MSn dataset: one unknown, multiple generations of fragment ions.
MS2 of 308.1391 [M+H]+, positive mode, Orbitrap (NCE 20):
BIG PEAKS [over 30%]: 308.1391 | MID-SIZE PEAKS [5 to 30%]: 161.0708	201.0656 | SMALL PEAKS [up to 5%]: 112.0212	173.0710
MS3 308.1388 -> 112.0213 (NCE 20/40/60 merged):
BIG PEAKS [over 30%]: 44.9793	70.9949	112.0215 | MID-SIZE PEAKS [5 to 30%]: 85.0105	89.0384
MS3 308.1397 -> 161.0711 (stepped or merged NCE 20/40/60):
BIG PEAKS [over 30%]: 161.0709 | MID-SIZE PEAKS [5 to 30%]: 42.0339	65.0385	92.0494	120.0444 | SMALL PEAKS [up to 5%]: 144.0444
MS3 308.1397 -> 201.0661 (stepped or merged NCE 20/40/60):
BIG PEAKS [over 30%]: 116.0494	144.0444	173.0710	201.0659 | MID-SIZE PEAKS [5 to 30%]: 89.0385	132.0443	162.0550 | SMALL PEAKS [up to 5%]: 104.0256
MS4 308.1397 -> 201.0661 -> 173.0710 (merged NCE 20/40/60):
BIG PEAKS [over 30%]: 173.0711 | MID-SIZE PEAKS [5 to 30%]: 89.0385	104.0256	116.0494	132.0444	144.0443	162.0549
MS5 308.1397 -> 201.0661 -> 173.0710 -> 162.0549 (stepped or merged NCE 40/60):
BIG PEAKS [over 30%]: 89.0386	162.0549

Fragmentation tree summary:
C18H18N3O2+ -(C9H9NO)-> C9H9N2O+
C18H18N3O2+ -(C7H9N)-> C11H9N2O2+ -(CO)-> C10H9N2O+
Molecular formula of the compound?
C18H17N3O2
Which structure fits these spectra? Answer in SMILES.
C(Oc1nc(C)nc2ccccc12)C(=O)NCc1ccccc1
